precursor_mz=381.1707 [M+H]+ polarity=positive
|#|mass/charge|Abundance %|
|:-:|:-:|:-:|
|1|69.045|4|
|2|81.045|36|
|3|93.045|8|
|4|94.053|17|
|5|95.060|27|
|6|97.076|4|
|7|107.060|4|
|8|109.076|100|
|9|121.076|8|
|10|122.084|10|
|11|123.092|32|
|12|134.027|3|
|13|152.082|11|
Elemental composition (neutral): C16H24N6O3S
Functional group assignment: sulfone; urea; pyrazole
Identify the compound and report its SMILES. CCn1cc(C2CS(=O)(=O)CCN2C(=O)NCCCn2cccn2)cn1
Instrument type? Bruker timsTOF Pro 2
CE: 60 eV
Collision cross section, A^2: 190.8
